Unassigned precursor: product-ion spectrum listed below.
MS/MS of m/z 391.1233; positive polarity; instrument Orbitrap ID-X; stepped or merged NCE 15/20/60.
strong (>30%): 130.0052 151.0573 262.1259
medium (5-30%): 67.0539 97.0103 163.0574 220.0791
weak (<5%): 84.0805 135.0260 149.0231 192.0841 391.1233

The [M+H]+ assignment implies a neutral mass of 391.1233 - 1.0073 = 390.1160 Da.
Elemental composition C20H23ClN2O2S (-2.2 ppm, RDBE 10), picked from 74 formulas within 5 ppm.
Reading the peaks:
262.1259 C15H20NOS+, loss of C5H4ClNO
220.0791 C12H14NOS+, loss of C8H10ClNO
163.0574 C10H11S+, loss of C10H13ClN2O2
151.0573 C9H11S+, loss of C11H13ClN2O2
130.0052 C5H5ClNO+, loss of C15H19NOS
97.0103 C5H5S+, loss of C15H19ClN2O2
67.0539 C5H7+, loss of C15H17ClN2O2S
Which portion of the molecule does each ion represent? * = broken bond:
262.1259 *C1CCN(C(=O)C2(c3cccs3)CCCC2)CC1
151.0573 *C1(c2cccs2)CCCC1
130.0052 *Oc1ccncc1Cl
67.0539 *C1(*)CCCC1
Everything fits O=C(N1CCC(Oc2ccncc2Cl)CC1)C1(c2cccs2)CCCC1, a C20H23ClN2O2S molecule.
